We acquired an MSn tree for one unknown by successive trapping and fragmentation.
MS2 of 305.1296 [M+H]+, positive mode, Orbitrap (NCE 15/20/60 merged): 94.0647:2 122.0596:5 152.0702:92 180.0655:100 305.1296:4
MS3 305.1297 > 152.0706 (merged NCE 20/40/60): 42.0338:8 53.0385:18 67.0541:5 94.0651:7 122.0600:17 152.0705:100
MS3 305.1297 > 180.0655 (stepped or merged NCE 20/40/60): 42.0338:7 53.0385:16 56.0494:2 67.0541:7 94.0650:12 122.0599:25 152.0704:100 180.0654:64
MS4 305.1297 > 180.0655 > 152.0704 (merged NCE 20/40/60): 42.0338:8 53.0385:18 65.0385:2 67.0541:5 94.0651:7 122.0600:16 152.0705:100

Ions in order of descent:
C16H18FN2O3+ -(C8H8FNO)-> C8H10NO2+
C16H18FN2O3+ -(C7H8FN)-> C9H10NO3+ -(CO)-> C8H10NO2+
Formula: C16H17FN2O3
Smiles: Cc1c(OCC(=O)NCc2ccccc2F)c(=O)ccn1C
